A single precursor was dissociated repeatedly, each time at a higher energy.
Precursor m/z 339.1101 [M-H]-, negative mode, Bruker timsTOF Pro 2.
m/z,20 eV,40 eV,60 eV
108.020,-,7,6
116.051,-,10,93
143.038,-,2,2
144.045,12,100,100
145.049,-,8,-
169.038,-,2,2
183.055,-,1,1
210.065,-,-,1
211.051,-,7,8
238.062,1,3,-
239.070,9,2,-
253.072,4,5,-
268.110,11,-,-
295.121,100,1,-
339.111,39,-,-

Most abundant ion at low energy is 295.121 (C16H15N4O2-); at high energy it is 144.045 (C9H6NO-).
- Formula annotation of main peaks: 295.121 C16H15N4O2-, 144.045 C9H6NO-, 116.051 C8H6N-
- Elemental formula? C17H16N4O4
- Which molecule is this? 2-[4-(2-hydroxyquinoline-4-amido)-1H-pyrazol-1-yl]-2-methylpropanoic acid
- Structure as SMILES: CC(C)(C(=O)O)n1cc(NC(=O)c2cc(O)nc3ccccc23)cn1
